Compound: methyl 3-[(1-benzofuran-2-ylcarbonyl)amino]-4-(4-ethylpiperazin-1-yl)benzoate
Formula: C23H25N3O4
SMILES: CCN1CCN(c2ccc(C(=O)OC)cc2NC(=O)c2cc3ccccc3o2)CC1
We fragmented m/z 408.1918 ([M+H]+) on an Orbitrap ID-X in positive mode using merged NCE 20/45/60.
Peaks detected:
Product m/z | 44.049 | 72.080 | 84.080 | 89.038 | 98.096 | 131.049 | 145.028 | 177.065 | 230.092 | 233.116 | 259.131 | 261.147 | 305.092 | 319.108 | 408.191
INTENSITY | 3 | 12 | 5 | 5 | 2 | 2 | 59 | 2 | 2 | 4 | 4 | 3 | 3 | 6 | 100
annotation | C2H6N+ | C4H10N+ | C5H10N+ | C7H5+ | C6H12N+ | - | C9H5O2+ | C9H9N2O2+ | C12H12N3O2+ | - | - | - | C18H13N2O3+ | C19H15N2O3+ | C23H26N3O4+
